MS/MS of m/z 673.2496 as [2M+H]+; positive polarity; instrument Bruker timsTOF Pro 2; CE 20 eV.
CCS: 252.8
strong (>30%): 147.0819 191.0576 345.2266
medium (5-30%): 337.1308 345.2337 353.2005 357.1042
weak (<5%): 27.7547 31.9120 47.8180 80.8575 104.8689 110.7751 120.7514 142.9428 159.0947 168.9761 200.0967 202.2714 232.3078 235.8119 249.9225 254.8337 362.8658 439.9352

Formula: C18H16N4O3
Smiles: COc1cccc2c1CCC2NC(=O)c1cc2c(=O)[nH]cnc2cn1
